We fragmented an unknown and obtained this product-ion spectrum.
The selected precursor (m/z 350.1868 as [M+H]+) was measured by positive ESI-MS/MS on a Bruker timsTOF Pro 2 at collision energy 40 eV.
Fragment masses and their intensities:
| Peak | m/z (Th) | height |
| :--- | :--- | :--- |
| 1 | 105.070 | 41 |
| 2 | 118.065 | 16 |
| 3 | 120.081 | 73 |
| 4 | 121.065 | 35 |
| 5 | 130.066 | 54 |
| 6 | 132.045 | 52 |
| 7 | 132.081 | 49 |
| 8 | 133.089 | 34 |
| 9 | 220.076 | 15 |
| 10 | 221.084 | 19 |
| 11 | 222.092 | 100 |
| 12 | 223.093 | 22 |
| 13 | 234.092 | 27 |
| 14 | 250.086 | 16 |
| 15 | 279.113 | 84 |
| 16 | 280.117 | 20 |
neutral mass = 349.1790
fragments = 279.113 C17H15N2O2+, 222.092 C15H12NO+, 133.089 C9H11N+, 132.081 C9H10N+, 132.045 C8H6NO+, 130.066 C9H8N+, 120.081 C8H10N+, 105.070 C8H9+
formula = C21H23N3O2
smiles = N#Cc1ccccc1OCC(=O)NCc1cccc(CN2CCCC2)c1
name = 2-(2-cyanophenoxy)-N-({3-[(pyrrolidin-1-yl)methyl]phenyl}methyl)acetamide
